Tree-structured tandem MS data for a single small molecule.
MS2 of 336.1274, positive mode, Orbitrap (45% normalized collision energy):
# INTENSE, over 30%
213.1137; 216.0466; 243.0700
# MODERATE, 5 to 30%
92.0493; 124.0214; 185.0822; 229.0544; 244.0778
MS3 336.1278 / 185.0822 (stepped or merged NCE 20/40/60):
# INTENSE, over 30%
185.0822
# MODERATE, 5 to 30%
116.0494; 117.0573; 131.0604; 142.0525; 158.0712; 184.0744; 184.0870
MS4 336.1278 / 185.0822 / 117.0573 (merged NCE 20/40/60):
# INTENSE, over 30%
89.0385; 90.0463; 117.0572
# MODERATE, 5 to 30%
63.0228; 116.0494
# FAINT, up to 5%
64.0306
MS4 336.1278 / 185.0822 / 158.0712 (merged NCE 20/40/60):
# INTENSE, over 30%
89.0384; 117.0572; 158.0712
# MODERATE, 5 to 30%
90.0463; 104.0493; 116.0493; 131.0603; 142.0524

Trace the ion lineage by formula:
C18H18N5S+, minus C8H9NS gives C10H9N4+, minus C2H2N3 gives C8H7N+
C18H18N5S+, minus C8H9NS gives C10H9N4+, minus CHN gives C9H8N3+
Question: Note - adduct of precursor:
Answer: [M+H]+
Question: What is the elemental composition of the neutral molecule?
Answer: C18H17N5S
Question: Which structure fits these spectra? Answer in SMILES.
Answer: CCn1c(SCc2cccnc2)nnc1-c1c[nH]c2ccccc12
